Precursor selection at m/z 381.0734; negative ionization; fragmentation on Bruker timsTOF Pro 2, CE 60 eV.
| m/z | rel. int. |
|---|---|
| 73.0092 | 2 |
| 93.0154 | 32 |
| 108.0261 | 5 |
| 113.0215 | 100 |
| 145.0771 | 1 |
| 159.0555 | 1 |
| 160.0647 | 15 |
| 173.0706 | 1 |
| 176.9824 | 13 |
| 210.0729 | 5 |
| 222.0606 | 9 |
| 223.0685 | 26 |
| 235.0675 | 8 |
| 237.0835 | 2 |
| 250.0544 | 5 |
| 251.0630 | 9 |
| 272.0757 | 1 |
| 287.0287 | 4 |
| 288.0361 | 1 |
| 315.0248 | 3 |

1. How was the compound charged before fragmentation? [M-H]-
2. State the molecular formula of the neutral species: C17H16F2N2O4S
3. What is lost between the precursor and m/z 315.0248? C2H7FO
4. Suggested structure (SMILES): COCN1C(=O)CCc2cc(NS(=O)(=O)c3ccc(F)cc3F)ccc21
5. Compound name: 2,4-difluoro-N-[1-(methoxymethyl)-2-oxo-1,2,3,4-tetrahydroquinolin-6-yl]benzene-1-sulfonamide
